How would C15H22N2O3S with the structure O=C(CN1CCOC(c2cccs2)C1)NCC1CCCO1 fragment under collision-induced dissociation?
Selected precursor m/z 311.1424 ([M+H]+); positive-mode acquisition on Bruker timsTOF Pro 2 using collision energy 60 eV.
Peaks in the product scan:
70.996 <0.32> 97.011 <1.00> 104.050 <0.26> 105.058 <0.46> 111.027 <0.60> 118.066 <0.32> 136.022 <0.48> 138.038 <0.52>
